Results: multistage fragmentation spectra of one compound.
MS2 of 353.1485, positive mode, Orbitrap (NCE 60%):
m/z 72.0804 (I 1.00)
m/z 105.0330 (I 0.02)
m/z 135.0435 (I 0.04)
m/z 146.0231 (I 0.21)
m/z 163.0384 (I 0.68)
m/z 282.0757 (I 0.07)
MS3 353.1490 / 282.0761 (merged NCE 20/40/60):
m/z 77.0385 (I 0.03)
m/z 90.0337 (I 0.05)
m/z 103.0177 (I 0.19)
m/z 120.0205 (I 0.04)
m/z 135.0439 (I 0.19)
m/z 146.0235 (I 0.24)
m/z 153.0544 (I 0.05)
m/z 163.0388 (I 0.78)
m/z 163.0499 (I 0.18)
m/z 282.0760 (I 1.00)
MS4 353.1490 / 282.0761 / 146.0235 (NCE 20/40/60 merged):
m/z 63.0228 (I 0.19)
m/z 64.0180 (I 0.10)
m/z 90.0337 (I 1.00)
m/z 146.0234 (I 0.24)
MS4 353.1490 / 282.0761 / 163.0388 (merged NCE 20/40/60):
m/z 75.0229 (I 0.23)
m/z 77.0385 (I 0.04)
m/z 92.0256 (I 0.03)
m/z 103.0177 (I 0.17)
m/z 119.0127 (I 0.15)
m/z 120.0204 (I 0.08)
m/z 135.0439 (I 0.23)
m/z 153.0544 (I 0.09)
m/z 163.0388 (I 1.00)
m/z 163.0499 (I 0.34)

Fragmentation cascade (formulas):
C20H21N2O4+, minus C4H9N gives C16H12NO4+, minus C8H8O2 gives C8H4NO2+
C20H21N2O4+, minus C4H9N gives C16H12NO4+, minus C7H5NO gives C9H7O3+
Q: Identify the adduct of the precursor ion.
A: [M+H]+
Q: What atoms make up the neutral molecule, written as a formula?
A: C20H20N2O4
Q: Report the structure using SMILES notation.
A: COC(=O)c1ccc(C(=O)Nc2ccccc2C(=O)N2CCCC2)cc1
